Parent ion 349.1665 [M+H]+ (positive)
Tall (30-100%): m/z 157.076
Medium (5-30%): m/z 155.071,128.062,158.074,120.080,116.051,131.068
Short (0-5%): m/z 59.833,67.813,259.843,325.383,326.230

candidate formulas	C14H25ClF4N2O (+0.2 ppm), C20H20N4O2 (+1.7 ppm), C12H21F5N4O2 (+2.2 ppm), C14H22F2N4O4 (-4.8 ppm), C9H26ClFN8OS (-8.8 ppm); 64 CHNOPSFCl formulas within 10 ppm
formula	C20H20N4O2
smiles	CNC(=O)C1CN(Cc2ccn(-c3ccccc3)n2)c2ccccc2O1
instrument	Bruker timsTOF Pro 2
collision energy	40 eV
ccs	177.9
